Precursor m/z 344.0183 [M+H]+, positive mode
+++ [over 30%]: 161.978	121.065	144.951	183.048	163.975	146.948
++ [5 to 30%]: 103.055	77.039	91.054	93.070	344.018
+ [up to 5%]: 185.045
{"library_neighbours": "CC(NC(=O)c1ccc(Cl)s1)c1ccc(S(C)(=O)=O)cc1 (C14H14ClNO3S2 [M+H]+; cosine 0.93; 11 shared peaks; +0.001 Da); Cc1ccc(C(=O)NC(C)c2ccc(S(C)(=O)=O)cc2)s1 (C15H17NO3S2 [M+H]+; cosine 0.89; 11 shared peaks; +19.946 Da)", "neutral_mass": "343.0104", "candidate_formulas": "C14H14ClNO3S2 (+1.9 ppm), C7H10F4NO8P (+8.8 ppm), C9H18Cl2F2NO2PS (-9.0 ppm); 113 CHNOPSFCl formulas within 10 ppm", "formula": "C14H14ClNO3S2", "rdbe": "8", "smiles": "CC(NC(=O)c1sccc1Cl)c1ccc(S(C)(=O)=O)cc1", "instrument": "Bruker timsTOF Pro 2", "collision_energy": "20/40/60 eV combined", "ccs": "180.6"}
